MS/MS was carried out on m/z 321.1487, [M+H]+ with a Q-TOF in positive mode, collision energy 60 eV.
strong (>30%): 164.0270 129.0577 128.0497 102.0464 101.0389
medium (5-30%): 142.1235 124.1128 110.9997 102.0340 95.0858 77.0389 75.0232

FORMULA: C16H21ClN4O
DIAGNOSTIC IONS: 77.0389 = phenyl
RDBE: 8
SMILES: Clc1ccc(-n2cc(CN3CCCC3(CC)CO)nn2)cc1
